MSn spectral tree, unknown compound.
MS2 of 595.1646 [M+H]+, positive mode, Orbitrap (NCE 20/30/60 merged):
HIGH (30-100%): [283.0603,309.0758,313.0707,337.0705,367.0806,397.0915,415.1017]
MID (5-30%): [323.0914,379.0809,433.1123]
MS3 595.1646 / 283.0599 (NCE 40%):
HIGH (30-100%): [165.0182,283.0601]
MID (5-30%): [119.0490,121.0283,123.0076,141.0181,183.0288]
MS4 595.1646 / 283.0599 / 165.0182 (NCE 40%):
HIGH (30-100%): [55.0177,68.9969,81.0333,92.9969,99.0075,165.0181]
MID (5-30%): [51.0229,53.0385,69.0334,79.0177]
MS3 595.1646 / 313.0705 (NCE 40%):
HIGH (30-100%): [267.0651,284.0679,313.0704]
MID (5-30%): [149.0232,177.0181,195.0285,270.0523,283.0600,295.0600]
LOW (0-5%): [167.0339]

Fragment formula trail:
C27H31O15+, minus C11H20O10 gives C16H11O5+
C27H31O15+, minus C10H18O9 gives C17H13O6+
Suggest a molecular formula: C27H30O15
What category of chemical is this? Flavonoids
Assign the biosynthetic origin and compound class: Shikimates and Phenylpropanoids / Flavonoids
Structure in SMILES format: O=c1cc(-c2ccc(O)cc2)oc2cc(OC3OC(CO)C(O)C(O)C3O)c(C3OC(CO)C(O)C(O)C3O)c(O)c12
Title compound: Saponarin
